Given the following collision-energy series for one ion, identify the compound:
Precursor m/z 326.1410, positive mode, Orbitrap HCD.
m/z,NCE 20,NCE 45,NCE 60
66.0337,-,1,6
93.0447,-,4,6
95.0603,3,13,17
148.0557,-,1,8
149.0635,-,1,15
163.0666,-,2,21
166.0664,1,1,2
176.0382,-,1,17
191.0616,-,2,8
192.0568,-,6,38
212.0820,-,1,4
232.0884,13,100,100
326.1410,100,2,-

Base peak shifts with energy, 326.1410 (C17H17FN5O+) first, then 232.0884 (C12H11FN3O+) at the top of the ramp.
Precursor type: [M+H]+. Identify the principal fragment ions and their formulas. 232.0884 C12H11FN3O+; 95.0603 C5H7N2+. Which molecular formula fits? C17H16FN5O. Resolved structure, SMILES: c1nc(C)cc(C(=O)Nc2ccc(-n3nc(C)cc3C)c(F)c2)n1.
